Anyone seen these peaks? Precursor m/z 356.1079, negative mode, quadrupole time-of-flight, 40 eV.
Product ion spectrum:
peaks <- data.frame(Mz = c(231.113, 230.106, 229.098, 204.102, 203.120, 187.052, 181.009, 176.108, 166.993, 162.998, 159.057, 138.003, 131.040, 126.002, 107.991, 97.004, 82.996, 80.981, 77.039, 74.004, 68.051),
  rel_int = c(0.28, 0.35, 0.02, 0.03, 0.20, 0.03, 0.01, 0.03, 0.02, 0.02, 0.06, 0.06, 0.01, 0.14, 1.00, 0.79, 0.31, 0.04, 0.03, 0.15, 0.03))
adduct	[M-H]-
neutral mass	357.1147
precursor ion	C18H18N3O3S-
fragments	97.004 C3HN2O2-, 82.996 C4H3S-, 80.981 C4HS-
formula	C18H19N3O3S
rdbe	11
groups	amide; benzene ring; thiophene
smiles	CCCC(NC(=O)Cn1nc(-c2cccs2)oc1=O)c1ccccc1
name	2-[2-oxo-5-(thiophen-2-yl)-2,3-dihydro-1,3,4-oxadiazol-3-yl]-N-(1-phenylbutyl)acetamide
